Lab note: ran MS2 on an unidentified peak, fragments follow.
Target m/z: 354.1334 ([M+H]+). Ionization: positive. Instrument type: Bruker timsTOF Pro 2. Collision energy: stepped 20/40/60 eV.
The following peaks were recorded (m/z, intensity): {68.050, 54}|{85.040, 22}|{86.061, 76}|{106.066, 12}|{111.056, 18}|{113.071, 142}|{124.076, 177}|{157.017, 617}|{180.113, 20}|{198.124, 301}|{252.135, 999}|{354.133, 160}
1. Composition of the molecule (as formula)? C15H20ClN5O3
2. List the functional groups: amide, alcohol, pyrrolidine, pyrazole, aryl chloride
3. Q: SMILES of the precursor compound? CCn1cc(OC2CN(C(=O)CCn3cc(Cl)cn3)CC2O)cn1
